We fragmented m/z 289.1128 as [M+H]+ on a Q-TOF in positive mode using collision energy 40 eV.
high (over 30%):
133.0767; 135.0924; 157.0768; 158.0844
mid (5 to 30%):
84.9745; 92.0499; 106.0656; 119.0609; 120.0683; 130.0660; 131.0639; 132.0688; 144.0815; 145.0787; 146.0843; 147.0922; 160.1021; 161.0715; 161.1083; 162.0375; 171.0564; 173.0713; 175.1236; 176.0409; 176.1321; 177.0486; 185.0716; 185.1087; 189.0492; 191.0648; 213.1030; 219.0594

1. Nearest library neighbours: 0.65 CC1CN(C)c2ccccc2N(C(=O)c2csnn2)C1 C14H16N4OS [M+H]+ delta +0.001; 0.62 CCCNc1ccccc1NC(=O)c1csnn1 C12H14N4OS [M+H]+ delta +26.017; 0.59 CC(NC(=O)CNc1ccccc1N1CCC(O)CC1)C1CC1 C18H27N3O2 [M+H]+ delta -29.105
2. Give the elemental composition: C14H16N4OS
3. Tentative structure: CC1CCN(C)c2ccccc2N1C(=O)c1csnn1
